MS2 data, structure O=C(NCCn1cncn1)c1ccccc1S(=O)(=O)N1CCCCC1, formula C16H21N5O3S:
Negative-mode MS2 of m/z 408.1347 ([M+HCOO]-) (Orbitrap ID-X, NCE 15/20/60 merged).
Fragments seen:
362.1291=100 (C16H20N5O3S-), 141.0010=36 (C6H5O2S-), 44.9977=23, 68.0249=22 (C2H2N3-), 63.9620=11 (O2S-), 137.0462=9 (C5H5N4O-), 64.9698=9 (HO2S-), 148.0433=7 (C5H10NO2S-), 156.0119=3 (C6H6NO2S-), 61.9878=3, 224.0744=2 (C11H14NO2S-)
